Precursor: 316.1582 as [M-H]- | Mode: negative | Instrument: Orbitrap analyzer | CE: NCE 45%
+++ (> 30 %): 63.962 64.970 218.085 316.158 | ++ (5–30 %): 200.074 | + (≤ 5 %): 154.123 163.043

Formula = C15H27NO4S
Smiles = O=S(=O)(CCC1CCOC1)NC1CCCC12CCOCC2
